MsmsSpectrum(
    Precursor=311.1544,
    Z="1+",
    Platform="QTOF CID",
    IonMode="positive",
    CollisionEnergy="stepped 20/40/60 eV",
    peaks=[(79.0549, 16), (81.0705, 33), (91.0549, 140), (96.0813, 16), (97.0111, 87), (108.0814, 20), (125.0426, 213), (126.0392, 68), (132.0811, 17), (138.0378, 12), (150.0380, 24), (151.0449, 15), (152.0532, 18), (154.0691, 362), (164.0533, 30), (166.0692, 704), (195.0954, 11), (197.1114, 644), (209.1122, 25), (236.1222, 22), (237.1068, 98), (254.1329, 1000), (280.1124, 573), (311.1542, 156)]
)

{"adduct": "[M+H]+", "formula": "C14H22N4O2S", "smiles": "N(C)(CC1CCCc2sc(C)nc21)C(=O)CNC(=O)NC"}
